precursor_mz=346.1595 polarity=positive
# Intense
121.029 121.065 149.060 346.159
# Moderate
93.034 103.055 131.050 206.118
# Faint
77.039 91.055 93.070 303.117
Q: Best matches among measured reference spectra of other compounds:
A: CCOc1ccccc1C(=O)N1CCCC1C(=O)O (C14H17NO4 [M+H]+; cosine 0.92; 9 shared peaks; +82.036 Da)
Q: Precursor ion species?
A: [M+H]+
Q: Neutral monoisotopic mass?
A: 345.1511
Q: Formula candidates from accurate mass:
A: C13H18F3N7O (-0.8 ppm), C18H23N3O2S (+3.3 ppm), C10H28ClN7S2 (-4.0 ppm); 57 CHNOPSFCl formulas within 10 ppm
Q: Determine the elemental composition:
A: C18H23N3O2S
Q: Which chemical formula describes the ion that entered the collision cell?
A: C18H24N3O2S+
Q: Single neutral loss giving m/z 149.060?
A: C9H15N3S
Q: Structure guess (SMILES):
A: c1ccc(OCC)c(C(=O)N2CCCN(Cc3cscn3)CC2)c1
Q: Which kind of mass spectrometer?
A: Bruker timsTOF Pro 2
Q: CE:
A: stepped 20/40/60 eV
Q: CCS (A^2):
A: 175.8
